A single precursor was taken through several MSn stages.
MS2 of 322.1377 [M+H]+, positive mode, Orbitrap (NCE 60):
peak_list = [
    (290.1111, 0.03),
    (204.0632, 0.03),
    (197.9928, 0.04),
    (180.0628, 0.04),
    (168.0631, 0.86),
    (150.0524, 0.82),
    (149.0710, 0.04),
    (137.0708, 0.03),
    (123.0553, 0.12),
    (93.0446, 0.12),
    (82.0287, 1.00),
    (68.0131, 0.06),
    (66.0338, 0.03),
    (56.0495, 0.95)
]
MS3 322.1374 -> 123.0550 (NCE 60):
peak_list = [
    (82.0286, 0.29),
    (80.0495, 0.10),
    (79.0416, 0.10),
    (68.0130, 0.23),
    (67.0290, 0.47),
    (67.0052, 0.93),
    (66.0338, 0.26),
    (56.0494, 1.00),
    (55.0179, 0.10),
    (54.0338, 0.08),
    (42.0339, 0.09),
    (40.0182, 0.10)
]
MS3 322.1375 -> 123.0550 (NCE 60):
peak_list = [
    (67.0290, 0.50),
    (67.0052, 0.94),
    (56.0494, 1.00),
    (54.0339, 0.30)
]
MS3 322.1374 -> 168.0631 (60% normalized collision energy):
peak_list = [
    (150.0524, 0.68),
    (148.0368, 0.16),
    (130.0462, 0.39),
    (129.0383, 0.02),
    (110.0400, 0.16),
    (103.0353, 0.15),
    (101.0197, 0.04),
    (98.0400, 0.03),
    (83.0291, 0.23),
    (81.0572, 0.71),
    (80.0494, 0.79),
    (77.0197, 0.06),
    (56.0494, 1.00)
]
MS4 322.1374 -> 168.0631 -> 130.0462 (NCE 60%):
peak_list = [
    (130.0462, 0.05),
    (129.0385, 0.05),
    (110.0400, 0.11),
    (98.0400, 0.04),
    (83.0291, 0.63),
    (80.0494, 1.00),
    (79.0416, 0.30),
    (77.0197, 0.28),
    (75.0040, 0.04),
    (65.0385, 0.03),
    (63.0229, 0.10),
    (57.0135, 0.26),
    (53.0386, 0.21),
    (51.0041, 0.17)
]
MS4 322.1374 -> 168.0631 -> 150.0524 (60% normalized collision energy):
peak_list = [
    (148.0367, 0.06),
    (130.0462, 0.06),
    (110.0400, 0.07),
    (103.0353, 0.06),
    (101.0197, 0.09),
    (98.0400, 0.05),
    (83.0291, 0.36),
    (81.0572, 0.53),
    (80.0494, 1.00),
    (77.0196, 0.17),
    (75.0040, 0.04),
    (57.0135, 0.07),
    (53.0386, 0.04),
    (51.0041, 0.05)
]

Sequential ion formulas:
C13H19F3N3O3+ -(C7H12F3NO2)-> C6H7N2O+
C13H19F3N3O3+ -(C7H12F3NO2)-> C6H7N2O+
C13H19F3N3O3+ -(C7H10N2O2)-> C6H9F3NO+ -(FH3O)-> C6H6F2N+
C13H19F3N3O3+ -(C7H10N2O2)-> C6H9F3NO+ -(H2O)-> C6H7F3N+
FORMULA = C13H18F3N3O3
SMILES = O(C)Cc1nc(OC)cc(N2CCC(O)(C(F)(F)F)CC2)n1
